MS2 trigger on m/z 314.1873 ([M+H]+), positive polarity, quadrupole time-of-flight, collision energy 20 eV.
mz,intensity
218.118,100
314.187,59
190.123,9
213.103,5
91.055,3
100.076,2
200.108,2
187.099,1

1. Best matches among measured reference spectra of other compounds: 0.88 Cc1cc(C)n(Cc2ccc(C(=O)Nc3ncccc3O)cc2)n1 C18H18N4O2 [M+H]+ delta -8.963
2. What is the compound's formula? C18H23N3O2
3. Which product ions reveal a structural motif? 91.055 = benzyl/tropylium
4. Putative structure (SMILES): Cc1cc(C)n(Cc2ccc(C(=O)N3CCC(CO)C3)cc2)n1
